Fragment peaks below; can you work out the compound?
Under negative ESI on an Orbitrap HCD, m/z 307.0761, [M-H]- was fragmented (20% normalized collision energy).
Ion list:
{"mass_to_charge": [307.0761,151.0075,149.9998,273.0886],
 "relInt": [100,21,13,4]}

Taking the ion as [M-H]-, the neutral mass is 307.0761 + 1.0073 = 308.0834 Da.
5 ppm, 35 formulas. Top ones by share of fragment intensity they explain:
C12H10F2N6O2 +0.2 ppm, 90%
C6H16Cl2F2N8 -3.0 ppm, 90%
C15H12N6S -3.4 ppm, 100%
C16H18Cl2N2 -4.3 ppm, 90%
The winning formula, C15H12N6S, shows a -3.4 ppm deviation and RDBE 13.
So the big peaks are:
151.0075 C5H3N4S-, loss of C10H8N2
149.9998 C5H2N4S-, loss of C10H9N2
Parts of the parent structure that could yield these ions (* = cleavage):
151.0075 *Sc1ncnc2nc[nH]c12
149.9998 *Sc1ncnc2nc[nH]c12
Record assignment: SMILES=Cc1nc2ccccc2nc1CSc1ncnc2nc[nH]c12; formula=C15H12N6S
